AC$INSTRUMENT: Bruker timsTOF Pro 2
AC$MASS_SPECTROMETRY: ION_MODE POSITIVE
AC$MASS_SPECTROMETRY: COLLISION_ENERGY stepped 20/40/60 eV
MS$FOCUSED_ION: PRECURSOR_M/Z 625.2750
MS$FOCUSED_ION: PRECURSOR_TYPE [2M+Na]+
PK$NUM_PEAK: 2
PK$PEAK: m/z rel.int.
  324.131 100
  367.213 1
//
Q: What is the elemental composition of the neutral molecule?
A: C16H19N3O3
Q: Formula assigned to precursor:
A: C32H38N6NaO6+
